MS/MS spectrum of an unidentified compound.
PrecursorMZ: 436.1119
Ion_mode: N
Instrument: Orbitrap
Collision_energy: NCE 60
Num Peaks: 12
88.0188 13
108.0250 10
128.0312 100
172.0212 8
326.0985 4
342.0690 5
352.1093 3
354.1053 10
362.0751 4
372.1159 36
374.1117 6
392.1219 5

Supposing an [M-H]- ion, M works out to 436.1119 + 1.0073 = 437.1192 Da.
Of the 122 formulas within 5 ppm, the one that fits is C22H22ClF2NO4 (-3.1 ppm, RDBE 11).
What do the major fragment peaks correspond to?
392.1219 C21H21ClF2NO2-, loss of carbon dioxide (CO2)
372.1159 C21H20ClFNO2-, loss of CHFO2
362.0751 C22H14ClFNO-, loss of FH7O3
354.1053 C21H18ClFNO-, loss of CH3FO3
352.1093 C21H19ClNO2-, loss of CH2F2O2
172.0212 C7H4F2NO2-, loss of C15H17ClO2
128.0312 C6H4F2N-, loss of C16H17ClO4
108.0250 C6H3FN-, loss of C16H18ClFO4
Annotated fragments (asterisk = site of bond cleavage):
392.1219 *c1c(F)cc(NC(=O)c2cc3c(c(Cl)c2O)C(C)(C)CCC3(C)C)cc1F
172.0212 *Nc1cc(F)c(C(=O)O)c(F)c1
128.0312 *Nc1cc(F)c(*)c(F)c1
What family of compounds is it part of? Benzene and substituted derivatives / Anilides
Formula C22H22ClF2NO4 - structure CC1(C)CCC(C)(C)c2c1cc(C(=O)Nc1cc(F)c(C(=O)O)c(F)c1)c(O)c2Cl.
